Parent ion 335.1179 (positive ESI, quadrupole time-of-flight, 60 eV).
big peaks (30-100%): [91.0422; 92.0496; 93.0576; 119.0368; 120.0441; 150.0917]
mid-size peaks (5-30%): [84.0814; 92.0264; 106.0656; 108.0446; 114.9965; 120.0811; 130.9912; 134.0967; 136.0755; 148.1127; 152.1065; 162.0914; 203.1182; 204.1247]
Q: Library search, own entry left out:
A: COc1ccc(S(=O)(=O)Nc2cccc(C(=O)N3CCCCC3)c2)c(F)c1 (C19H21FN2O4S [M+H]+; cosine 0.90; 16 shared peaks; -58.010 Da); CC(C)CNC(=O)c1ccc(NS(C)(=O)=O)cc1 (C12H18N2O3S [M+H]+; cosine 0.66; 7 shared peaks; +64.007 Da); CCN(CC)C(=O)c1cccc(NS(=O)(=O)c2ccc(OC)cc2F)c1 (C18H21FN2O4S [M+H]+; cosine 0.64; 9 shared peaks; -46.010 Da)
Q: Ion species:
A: [M+H]+
Q: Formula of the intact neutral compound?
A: C15H18N4O3S
Q: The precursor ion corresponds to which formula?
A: C15H19N4O3S+
Q: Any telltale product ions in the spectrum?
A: 84.0814 = tetrahydropyridinium (piperidine type)
Q: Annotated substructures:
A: amide; aniline nitrogen; sulfonamide; benzene ring; piperidine; pyrazole
Q: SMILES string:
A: C1CCCCN1C(=O)c1cccc(NS(=O)(=O)c2cn[nH]c2)c1
